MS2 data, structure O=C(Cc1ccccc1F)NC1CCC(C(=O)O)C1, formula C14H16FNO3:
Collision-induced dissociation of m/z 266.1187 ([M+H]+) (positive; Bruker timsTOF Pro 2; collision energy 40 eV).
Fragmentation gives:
x 154.0672 | height 4
x 112.0765 | height 100
x 109.0456 | height 88
x 94.0652 | height 2
x 84.0450 | height 4
x 83.0294 | height 3
x 69.0701 | height 9
x 67.0547 | height 7
